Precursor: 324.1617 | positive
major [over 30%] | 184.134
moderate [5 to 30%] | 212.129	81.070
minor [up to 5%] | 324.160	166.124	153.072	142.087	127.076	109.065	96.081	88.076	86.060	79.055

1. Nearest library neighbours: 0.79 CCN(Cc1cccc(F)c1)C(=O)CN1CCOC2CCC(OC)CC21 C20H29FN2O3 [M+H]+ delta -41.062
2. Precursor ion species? [M+H]+
3. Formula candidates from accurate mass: C17H22FNO4 (+3.5 ppm), C14H26FNO4S (-6.9 ppm), C18H23F2NS (+7.7 ppm), C10H19F2N7O3 (+8.3 ppm); 30 CHNOPSFCl formulas within 10 ppm
4. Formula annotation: C17H22FNO4
5. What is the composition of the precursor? C17H23FNO4+
6. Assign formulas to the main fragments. 212.129 C11H18NO3+, 184.134 C10H18NO2+, 86.060 C4H8NO+, 81.070 C6H9+, 79.055 C6H7+
7. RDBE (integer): 7
8. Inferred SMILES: CC(C)(Oc1ccc(F)cc1)C(=O)NC1CCC(C(=O)O)CC1
9. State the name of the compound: 4-[2-(4-fluorophenoxy)-2-methylpropanamido]cyclohexane-1-carboxylic acid
10. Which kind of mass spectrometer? Bruker timsTOF Pro 2
11. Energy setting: stepped 20/40/60 eV
12. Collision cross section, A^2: 179.7
